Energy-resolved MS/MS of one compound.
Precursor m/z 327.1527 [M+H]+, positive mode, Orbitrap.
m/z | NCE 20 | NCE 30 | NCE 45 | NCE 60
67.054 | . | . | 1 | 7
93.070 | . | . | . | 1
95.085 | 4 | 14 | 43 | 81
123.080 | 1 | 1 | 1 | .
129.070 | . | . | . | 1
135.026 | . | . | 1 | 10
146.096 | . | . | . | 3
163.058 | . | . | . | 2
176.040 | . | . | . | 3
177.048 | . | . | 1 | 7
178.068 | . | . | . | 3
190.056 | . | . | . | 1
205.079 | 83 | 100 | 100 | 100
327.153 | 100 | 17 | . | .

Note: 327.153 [C19H23N2OS+] is the top peak at low CE, replaced by 205.079 [C11H13N2S+] once the energy is high.
Assign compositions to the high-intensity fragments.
205.079 C11H13N2S+, 95.085 C7H11+
Give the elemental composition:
C19H22N2OS
SMILES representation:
CCc1ccc(-c2csc(NC(=O)C3CC4CCC3C4)n2)cc1
